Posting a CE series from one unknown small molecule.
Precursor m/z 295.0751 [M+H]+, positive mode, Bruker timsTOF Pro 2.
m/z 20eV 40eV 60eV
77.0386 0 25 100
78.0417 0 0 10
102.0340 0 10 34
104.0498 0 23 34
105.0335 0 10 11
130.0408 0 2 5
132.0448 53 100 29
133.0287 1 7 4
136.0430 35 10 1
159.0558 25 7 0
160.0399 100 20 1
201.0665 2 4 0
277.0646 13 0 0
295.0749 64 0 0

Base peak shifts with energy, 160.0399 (C9H6NO2+) first, then 77.0386 (C6H5+) at the top of the ramp.
fragments	277.0646 C13H13N2O3S+, 160.0399 C9H6NO2+, 159.0558 C9H7N2O+, 136.0430 C4H10NO2S+, 132.0448 C8H6NO+, 104.0498 C7H6N+, 102.0340 C7H4N+, 77.0386 C6H5+
formula	C13H14N2O4S
smiles	O=C(Cc1noc2ccccc12)NC1CCS(=O)(=O)C1
